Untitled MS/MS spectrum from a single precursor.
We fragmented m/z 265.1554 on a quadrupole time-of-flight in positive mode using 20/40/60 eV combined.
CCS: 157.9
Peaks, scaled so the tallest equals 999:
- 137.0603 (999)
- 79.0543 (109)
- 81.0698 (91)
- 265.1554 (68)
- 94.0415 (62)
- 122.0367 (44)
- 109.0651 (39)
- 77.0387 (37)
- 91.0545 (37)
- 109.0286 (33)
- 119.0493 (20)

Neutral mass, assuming [M+H]+: 265.1554 - 1.0073 = 264.1481 Da.
The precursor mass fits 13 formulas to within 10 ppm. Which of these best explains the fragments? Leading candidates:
C7H20N8OS +0.2 ppm, 91%
C14H20N2O3 +2.8 ppm, 100%
C7H17FN8O2 +8.6 ppm, 93%
Assigned: C14H20N2O3; ppm error +2.8; rings + double bonds 6.
Major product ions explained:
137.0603 C8H9O2+, loss of C6H12N2O
122.0367 C7H6O2+, loss of C7H15N2O
94.0415 C6H6O+, loss of C8H15N2O2
81.0698 C6H9+, loss of C8H12N2O3
79.0543 C6H7+, loss of C8H14N2O3
Fragmentation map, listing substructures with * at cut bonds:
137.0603 *C(=O)c1ccoc1C(C)C
Structure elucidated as CC(=O)NC1CCN(C(=O)c2ccoc2C(C)C)C1; its formula is C14H20N2O3.
